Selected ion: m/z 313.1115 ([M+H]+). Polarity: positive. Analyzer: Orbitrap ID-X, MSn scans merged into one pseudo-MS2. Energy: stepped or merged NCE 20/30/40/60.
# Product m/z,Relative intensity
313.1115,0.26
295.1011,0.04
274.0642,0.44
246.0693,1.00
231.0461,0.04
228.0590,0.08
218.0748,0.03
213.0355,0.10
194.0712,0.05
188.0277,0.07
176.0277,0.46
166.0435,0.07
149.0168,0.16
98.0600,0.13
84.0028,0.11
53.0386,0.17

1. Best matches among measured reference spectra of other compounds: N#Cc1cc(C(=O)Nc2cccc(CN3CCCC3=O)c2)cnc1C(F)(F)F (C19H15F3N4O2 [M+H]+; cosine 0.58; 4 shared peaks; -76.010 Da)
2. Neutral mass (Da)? 312.1045
3. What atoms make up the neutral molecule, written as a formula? C16H16N4OS
4. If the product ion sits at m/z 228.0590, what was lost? C4H7NO
5. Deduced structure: CCc1cc(C(=O)NC2CC2)nc2cc(-c3ccsc3)nn12
6. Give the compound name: N-CYCLOPROPYL-7-ETHYL-2-(THIOPHEN-3-YL)PYRAZOLO[1,5-A]PYRIMIDINE-5-CARBOXAMIDE
